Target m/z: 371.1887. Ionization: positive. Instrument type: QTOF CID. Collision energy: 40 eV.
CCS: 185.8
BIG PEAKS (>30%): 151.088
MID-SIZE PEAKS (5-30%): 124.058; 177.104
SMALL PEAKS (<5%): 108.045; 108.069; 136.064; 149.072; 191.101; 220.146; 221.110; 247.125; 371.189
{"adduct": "[M+H]+", "neutral_mass": "370.1805", "formula": "C20H23FN4O2", "fragments": "124.058 C7H7FN+", "groups": "lactam; methoxy; tertiary amine; benzene ring; pyridine; piperazine; aryl fluoride", "smiles": "COc1ccnc(N2CCN(C3CCN(c4ccccc4F)C3=O)CC2)c1"}
